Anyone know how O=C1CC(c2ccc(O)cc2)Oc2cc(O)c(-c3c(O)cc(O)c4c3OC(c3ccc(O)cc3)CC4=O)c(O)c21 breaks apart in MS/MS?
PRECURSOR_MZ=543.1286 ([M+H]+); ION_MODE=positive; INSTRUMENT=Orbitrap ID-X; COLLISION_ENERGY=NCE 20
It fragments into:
289.0708 21 C15H13O6+
303.0136 4 C14H7O8+
358.1733 2
423.0716 100 C22H15O9+
543.1282 14 C30H23O10+
